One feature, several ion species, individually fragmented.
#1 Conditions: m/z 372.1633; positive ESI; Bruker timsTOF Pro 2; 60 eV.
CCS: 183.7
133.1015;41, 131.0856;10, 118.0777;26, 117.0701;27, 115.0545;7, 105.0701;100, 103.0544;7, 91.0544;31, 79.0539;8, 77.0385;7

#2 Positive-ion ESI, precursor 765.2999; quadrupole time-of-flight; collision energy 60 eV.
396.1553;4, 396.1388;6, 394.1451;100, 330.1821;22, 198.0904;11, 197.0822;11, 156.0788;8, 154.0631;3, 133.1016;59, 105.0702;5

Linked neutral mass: 371.1560 from 372.1633 as [M+H]+, 371.1553 from 765.2999 as [2M+Na]+
- Formula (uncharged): C21H25NO3S
- Assign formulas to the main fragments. from the [2M+Na]+ precursor, 394.1451 C21H25NNaO3S+, 156.0788 C9H11NNa+, 154.0631 C9H9NNa+, 133.1016 C10H13+, 105.0702 C8H9+
- In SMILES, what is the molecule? CC(C)c1ccc(CS(=O)(=O)CC(=O)N2CCc3ccccc3C2)cc1
- What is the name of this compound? 2-{[4-(propan-2-yl)phenyl]methanesulfonyl}-1-(1,2,3,4-tetrahydroisoquinolin-2-yl)ethan-1-one
